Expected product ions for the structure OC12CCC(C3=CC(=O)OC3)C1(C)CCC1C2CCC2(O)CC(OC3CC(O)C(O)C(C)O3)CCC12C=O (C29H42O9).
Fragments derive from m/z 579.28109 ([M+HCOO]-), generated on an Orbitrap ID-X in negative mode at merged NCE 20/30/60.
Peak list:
ions <- data.frame(mz_array = c(579.27966, 533.27094, 405.21555, 403.20697, 385.19968, 127.03972, 59.01336, 44.99782),
  intensity_array = c(77, 8, 11, 7, 37, 66, 12, 100),
  label = c(NA, NA, NA, NA, "C23H29O5-", "C6H7O3-", "C2H3O2-", "CHO2-"))
